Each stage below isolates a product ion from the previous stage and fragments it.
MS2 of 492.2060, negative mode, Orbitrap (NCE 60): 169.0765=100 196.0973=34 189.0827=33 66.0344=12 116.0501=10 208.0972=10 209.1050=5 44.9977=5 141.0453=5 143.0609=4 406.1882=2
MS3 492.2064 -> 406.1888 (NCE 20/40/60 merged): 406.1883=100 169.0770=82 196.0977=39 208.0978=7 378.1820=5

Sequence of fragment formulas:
C23H28F2N5O5- -(CH4F2O2)-> C22H24N5O3-
Adduct: [M+HCOO]-
Formula: C22H27F2N5O3
Smiles: CC(F)(F)c1ccc(Cn2cc(CCNC(=O)C34CCC(C(=O)O)(CC3)CC4)nn2)nc1
